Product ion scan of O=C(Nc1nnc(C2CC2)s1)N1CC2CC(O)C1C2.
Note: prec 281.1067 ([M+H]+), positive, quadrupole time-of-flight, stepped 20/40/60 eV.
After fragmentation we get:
tall [30-100%]: 281.108 / 168.023 / 114.092
medium [5-30%]: 170.020 / 140.071 / 122.061 / 97.065 / 96.045 / 94.066 / 79.055 / 77.039 / 69.009
short [0-5%]: 125.017 / 68.050
Ion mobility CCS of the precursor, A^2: 166.6
